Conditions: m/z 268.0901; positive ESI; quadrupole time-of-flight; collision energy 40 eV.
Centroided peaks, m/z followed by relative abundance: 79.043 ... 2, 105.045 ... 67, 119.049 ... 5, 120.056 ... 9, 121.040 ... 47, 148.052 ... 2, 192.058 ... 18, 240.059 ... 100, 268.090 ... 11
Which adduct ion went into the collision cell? [M+H]+. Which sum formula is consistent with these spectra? C12H11F2N3O2. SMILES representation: OC1(C(F)(F)c2nc(-c3ccncc3)no2)CCC1.
